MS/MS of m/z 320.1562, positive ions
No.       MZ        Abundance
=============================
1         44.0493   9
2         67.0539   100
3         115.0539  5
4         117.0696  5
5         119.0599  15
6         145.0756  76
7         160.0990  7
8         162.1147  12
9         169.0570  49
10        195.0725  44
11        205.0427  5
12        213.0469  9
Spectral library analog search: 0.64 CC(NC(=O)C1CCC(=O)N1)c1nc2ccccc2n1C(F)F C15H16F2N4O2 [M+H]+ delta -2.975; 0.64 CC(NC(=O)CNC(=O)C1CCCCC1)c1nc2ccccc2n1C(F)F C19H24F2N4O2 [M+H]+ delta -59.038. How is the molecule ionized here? [M+H]+. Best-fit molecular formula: C17H19F2N3O. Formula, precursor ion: C17H20F2N3O+. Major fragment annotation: 195.0725 C10H9F2N2+; 169.0570 C8H7F2N2+; 145.0756 C9H9N2+; 119.0599 C7H7N2+; 67.0539 C5H7+. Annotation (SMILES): CC(NC(=O)CC1C=CCC1)c1nc2ccccc2n1C(F)F. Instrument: Orbitrap ID-X. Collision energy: NCE 60.
